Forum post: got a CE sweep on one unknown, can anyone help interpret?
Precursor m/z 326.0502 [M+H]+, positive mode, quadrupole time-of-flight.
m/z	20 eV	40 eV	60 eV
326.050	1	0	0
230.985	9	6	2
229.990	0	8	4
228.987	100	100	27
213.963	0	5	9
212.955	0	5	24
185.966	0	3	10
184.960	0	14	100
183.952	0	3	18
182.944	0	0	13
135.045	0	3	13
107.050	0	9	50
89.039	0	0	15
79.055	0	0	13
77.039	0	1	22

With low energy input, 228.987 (C9H10BrO2+) is the prominent product ion; with high energy input, 184.960 (C7H6BrO+) is.
{"fragments": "228.987 C9H10BrO2+, 212.955 C8H6BrO2+, 184.960 C7H6BrO+, 182.944 C7H4BrO+, 135.045 C8H7O2+, 107.050 C7H7O+, 89.039 C7H5+, 77.039 C6H5+", "formula": "C13H16BrN3O2", "smiles": "c1(OC)cc(Br)c(CNCc2cc[nH]n2)cc1OC"}
